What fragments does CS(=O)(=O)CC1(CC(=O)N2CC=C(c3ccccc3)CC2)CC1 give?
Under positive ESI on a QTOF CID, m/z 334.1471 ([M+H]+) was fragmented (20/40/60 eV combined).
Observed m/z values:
| m/z (Th) | abundance |
| :-: | :-: |
| 128.063 | 100 |
| 143.086 | 95 |
| 175.043 | 91 |
| 204.070 | 48 |
| 147.048 | 37 |
| 334.148 | 30 |
| 127.055 | 20 |
| 115.055 | 16 |
| 67.055 | 12 |
| 254.154 | 11 |
| 157.066 | 9 |
| 186.092 | 9 |
| 124.076 | 8 |
| 83.050 | 8 |
| 141.070 | 6 |
| 160.113 | 6 |
| 96.081 | 6 |
| 81.001 | 5 |
| 91.054 | 5 |
| 177.040 | 5 |
CCS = 180.3
